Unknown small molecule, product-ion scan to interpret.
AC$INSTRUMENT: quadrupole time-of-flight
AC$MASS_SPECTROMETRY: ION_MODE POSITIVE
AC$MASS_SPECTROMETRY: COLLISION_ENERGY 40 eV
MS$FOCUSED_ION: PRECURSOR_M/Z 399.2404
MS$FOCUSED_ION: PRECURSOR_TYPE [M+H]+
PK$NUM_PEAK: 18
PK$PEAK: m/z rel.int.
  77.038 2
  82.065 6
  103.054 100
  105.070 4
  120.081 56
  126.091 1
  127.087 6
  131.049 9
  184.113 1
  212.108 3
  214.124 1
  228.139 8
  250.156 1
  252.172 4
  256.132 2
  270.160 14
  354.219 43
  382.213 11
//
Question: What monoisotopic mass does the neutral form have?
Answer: 398.2318
Question: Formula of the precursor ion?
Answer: C22H31N4O3+
Question: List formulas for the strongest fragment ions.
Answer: 382.213 C22H28N3O3+; 354.219 C21H28N3O2+; 270.160 C16H20N3O+; 120.081 C8H10N+; 103.054 C8H7+
Question: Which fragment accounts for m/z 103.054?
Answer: C8H7+
Question: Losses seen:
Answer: H3N (ammonia) to 382.213; CH3NO (formamide (or NH3 + CO)) to 354.219
Question: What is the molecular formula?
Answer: C22H30N4O3
Question: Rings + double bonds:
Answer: 10
Question: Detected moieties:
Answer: amide, primary amine, benzene ring, piperidine
Question: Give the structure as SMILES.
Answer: C1CN(C(=O)C(C)(N)c2ccccc2)CCC1Cc1nc(C2CCOCC2)no1
